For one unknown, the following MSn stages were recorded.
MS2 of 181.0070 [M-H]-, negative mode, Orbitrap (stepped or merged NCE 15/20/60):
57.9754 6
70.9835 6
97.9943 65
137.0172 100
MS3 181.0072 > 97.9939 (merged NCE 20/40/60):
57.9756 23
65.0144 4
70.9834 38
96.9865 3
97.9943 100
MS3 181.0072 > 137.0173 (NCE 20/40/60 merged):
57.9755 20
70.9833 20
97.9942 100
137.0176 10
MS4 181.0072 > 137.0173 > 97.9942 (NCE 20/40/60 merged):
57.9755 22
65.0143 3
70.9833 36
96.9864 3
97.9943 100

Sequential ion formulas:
C7H5N2O2S- -(CO2)-> C6H5N2S- -(C3H3)-> C3H2N2S-
Question: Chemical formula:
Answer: C7H6N2O2S
Question: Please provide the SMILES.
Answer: Cc1c(C(=O)O)sc2nccn12
Question: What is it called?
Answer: 3-Methylimidazo[2,1-b]thiazole-2-carboxylic acid
